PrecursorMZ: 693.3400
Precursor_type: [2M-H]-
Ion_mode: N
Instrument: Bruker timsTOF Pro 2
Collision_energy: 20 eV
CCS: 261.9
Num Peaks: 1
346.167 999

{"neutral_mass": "347.1733", "formula": "C19H25NO5", "rdbe": "8"}
